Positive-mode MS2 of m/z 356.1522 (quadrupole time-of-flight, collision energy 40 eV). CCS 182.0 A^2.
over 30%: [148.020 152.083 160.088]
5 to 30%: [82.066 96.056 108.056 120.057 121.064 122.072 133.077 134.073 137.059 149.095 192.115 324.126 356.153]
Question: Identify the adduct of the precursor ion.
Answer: [M+H]+
Question: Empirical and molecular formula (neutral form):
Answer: C18H18FN5O2
Question: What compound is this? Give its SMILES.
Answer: c1cc(N2CC(OC)CC2CNC(=O)c2ccc(F)c(C#N)c2)ncn1
